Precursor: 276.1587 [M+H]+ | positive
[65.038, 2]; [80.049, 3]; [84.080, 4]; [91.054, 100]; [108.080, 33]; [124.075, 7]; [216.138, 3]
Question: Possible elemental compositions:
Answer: C11H22ClN5O (+0.5 ppm), C10H22N5O2P (+1.1 ppm), C14H23F2NS (-1.8 ppm), C16H21NO3 (-2.6 ppm), C9H18FN7O2 (+3.0 ppm); 6 CHNOPSFCl formulas within 5 ppm
Question: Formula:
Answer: C16H21NO3
Question: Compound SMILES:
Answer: C(=O)(OC)C12CCCN1CC(OCc1ccccc1)C2
Question: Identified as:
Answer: Methyl (2R,7aR)-2-(benzyloxy)tetrahydro-1H-pyrrolizine-7a(5H)-carboxylate
Question: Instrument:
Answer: Orbitrap ID-X
Question: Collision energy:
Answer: 60% (normalized)
